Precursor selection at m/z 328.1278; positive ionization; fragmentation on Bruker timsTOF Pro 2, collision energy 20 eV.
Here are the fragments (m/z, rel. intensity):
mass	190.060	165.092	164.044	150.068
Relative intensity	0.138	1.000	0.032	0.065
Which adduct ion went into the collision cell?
[M+H]+
Molecule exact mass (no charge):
327.1195
Precursor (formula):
C15H17F3N3O2+
Main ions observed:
190.060 C7H7F3N3+, 165.092 C10H13O2+, 164.044 C5H5F3N3+
The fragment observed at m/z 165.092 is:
C10H13O2+
Interpret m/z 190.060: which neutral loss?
C8H10O2
Which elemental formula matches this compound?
C15H16F3N3O2
Ring/double-bond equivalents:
8
Which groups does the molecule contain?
methoxy, benzene ring, pyrimidine, trifluoromethyl
Give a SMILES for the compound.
COc1ccc(OC)c(C(C)Nc2nccc(C(F)(F)F)n2)c1
